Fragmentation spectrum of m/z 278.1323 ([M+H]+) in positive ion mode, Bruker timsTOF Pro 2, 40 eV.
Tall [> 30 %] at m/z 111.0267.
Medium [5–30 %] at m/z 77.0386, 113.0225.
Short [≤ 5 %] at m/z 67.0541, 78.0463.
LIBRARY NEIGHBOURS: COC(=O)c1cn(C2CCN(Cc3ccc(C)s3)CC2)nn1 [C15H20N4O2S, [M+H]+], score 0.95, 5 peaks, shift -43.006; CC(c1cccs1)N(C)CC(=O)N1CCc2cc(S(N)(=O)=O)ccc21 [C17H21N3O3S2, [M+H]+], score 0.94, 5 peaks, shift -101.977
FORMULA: C14H19N3OS
SMILES: Cc1noc(C2CCN(Cc3ccc(C)s3)CC2)n1
